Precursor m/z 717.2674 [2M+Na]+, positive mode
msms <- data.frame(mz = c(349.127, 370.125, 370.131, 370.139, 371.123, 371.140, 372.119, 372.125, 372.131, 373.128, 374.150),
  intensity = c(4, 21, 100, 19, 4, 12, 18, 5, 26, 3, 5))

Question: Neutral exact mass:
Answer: 347.1401
Question: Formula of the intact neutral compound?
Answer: C18H22ClN3O2
Question: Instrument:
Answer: Bruker timsTOF Pro 2
Question: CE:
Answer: 20/40/60 eV combined
